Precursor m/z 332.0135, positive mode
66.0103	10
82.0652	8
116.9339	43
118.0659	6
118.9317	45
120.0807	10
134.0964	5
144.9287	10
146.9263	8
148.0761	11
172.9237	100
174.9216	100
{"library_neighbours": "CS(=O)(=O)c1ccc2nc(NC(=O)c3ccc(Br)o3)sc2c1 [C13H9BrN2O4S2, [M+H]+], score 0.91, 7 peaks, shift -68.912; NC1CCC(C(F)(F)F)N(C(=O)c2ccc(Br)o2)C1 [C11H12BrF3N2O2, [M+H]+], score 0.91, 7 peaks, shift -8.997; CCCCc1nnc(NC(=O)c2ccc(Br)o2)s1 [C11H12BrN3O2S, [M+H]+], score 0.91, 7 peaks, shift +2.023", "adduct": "[M+H]+", "neutral_mass": "331.0055", "formula": "C12H14BrNO5", "precursor_ion": "C12H15BrNO5+", "fragments": "172.9237 C5H2BrO2+; 116.9339 C3H2Br+; 66.0103 C4H2O+", "smiles": "COCC1(C(=O)O)CCCN1C(=O)c1coc(Br)c1", "instrument": "Bruker timsTOF Pro 2", "collision_energy": "60 eV", "ccs": "161.0"}
